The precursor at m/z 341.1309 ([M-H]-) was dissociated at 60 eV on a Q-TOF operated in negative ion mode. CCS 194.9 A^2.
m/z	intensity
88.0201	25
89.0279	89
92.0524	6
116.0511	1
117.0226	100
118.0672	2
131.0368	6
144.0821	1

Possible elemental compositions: C19H19FN2O3 (+0.6 ppm), C20H23O3P (-0.9 ppm), C19H22N2O2S (-5.9 ppm); 65 CHNOPSFCl formulas within 10 ppm
From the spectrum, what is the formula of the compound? C19H19FN2O3
Which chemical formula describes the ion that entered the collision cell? C19H18FN2O3-
Predicted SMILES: O=C(O)c1ccc(C(=O)NCC2CCCN2c2ccccc2)c(F)c1
